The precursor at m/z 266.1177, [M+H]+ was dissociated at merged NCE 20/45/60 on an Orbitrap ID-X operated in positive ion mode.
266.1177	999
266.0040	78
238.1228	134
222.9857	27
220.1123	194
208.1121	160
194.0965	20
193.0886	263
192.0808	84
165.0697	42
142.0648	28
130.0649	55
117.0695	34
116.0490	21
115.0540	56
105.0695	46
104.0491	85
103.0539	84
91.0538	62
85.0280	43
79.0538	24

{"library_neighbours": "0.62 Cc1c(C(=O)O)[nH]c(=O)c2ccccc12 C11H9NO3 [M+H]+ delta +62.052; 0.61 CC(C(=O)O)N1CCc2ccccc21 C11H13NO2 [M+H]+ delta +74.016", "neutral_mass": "265.1103", "formula": "C17H15NO2", "fragments": "238.1228 C16H16NO+; 220.1123 C16H14N+; 208.1121 C15H14N+; 193.0886 C14H11N+; 104.0491 C7H6N+", "rdbe": "11", "smiles": "O=C1CC(N=C(c2ccccc2)c2ccccc2)CO1"}
